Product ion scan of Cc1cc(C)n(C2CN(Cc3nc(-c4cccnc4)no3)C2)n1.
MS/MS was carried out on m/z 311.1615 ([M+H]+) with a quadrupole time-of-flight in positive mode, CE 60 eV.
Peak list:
strong (>30%): 78.034 [C5H4N+] 135.092 [C8H11N2+]
medium (5-30%): 132.056 [C7H6N3+] 109.076 [C6H9N2+] 120.056 [C6H6N3+] 97.077 [C5H9N2+] 105.045 [C6H5N2+] 121.076 [C7H9N2+]
Collision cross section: 171.4
